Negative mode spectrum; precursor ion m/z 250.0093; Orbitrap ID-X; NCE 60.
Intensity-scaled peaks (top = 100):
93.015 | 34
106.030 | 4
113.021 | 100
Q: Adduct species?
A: [M+Cl]-
Q: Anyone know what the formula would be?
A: C9H7F2NO3
Q: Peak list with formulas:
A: 113.021 C6H3F2-, 93.015 C6H2F-
Q: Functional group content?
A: carboxylic acid, amide, benzene ring, aryl fluoride
Q: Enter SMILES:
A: OC(=O)CNC(=O)c1ccc(F)c(F)c1
